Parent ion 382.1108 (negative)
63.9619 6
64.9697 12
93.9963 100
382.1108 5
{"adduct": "[M-H]-", "formula": "C16H22ClN5O2S", "smiles": "CNS(=O)(=O)C1CCN(Cc2nnc(-c3ccc(Cl)cc3)n2C)CC1", "instrument": "Orbitrap ID-X", "collision_energy": "30% (normalized)"}
